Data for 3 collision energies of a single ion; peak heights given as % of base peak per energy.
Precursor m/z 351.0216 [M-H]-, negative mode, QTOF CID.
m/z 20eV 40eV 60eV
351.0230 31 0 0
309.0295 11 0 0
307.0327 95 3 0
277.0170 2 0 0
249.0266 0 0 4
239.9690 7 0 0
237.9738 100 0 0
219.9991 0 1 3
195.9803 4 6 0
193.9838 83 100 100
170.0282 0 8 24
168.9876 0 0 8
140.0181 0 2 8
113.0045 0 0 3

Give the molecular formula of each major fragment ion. 307.0327 C14H12ClN2O2S-, 193.9838 C9H5ClNS-
What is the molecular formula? C15H13ClN2O4S
Structure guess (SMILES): O=C(O)C1COCCN1C(=O)c1csc(-c2cccc(Cl)c2)n1
